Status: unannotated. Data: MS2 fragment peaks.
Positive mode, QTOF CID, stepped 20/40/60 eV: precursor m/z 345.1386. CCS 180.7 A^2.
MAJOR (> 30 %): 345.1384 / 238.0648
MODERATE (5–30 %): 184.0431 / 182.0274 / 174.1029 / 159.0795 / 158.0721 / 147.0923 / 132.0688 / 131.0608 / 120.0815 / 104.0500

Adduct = [M+H]+
Neutral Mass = 344.1307
Precursor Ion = C17H21N4O2S+
Formula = C17H20N4O2S
Groups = aniline nitrogen; nitrile; benzene ring; pyrazole
Smiles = c1(-n2cc(NC3CCCC(C#N)C3)cn2)ccccc1S(C)(=O)=O
